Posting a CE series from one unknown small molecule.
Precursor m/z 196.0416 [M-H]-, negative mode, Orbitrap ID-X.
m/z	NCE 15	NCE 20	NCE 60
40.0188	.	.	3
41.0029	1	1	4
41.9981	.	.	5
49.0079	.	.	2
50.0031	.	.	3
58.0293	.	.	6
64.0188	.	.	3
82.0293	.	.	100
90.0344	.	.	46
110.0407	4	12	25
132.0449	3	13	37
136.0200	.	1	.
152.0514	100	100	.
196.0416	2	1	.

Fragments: 152.0514 C8H7FNO-, 132.0449 C8H6NO-, 110.0407 C6H5FN-, 90.0344 C6H4N-
Formula: C9H8FNO3
Smiles: c1(C(=O)O)cc(NC(C)=O)ccc1F
Name: 5-acetamido-2-fluorobenzoic acid
